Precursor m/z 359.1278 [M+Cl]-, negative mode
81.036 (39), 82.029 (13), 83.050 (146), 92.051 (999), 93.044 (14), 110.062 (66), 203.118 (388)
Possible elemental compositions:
C18H20N4O2 (-0.7 ppm), C17H24O6 (+3.4 ppm), C13H23F3N4S (-3.6 ppm), C12H26Cl2N6 (-3.7 ppm), C11H17FN10O (+4.1 ppm); 32 CHNOPSFCl formulas within 10 ppm
Formula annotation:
C18H20N4O2
Which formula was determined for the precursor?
C18H20ClN4O2-
Note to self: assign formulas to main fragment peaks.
203.118 C12H15N2O-; 110.062 C6H8NO-; 92.051 C6H6N-; 83.050 C5H7O-; 81.036 C5H5O-
Proposed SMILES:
O=C(Nc1ccccc1)C1CCCN(C(=O)Nc2ccncc2)C1
MS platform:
Bruker timsTOF Pro 2
Energy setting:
60 eV
CCS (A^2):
186.2
